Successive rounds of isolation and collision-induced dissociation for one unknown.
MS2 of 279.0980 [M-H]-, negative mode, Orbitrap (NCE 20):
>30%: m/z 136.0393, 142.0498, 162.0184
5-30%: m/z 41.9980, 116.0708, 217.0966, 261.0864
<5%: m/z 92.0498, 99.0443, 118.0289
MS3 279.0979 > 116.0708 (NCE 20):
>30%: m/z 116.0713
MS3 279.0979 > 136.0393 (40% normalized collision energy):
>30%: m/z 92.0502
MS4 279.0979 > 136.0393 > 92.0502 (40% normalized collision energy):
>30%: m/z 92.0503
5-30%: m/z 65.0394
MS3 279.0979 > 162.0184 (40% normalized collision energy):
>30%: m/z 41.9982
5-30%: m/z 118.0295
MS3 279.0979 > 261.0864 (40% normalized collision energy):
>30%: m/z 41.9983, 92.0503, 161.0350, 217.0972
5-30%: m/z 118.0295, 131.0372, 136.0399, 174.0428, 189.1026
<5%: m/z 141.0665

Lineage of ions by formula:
C13H15N2O5- -(C8H5NO3)-> C5H10NO2-
C13H15N2O5- -(C6H9NO3)-> C7H6NO2- -(CO2)-> C6H6N-
C13H15N2O5- -(C5H11NO2)-> C8H4NO3-
C13H15N2O5- -(H2O)-> C13H13N2O4-
Question: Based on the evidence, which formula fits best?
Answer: C13H16N2O5
Question: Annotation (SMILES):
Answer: CC(C)C(NC(=O)Nc1ccccc1C(=O)O)C(=O)O
